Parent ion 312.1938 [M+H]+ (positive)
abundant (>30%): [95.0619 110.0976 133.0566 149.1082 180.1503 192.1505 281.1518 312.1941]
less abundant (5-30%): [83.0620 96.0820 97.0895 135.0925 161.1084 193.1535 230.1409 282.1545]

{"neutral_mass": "311.1858", "formula": "C16H21N7", "fragments": "281.1518 C15H17N6+; 192.1505 C11H18N3+; 180.1503 C10H18N3+; 110.0976 C7H12N+; 95.0619 C5H7N2+", "neutral_losses": "CH5N (methylamine) to 281.1518", "smiles": "CN1CCCC(CNc2nccnc2C#N)C1c1ccnn1C", "instrument": "Bruker timsTOF Pro 2", "collision_energy": "stepped 20/40/60 eV", "ccs": "174.7"}
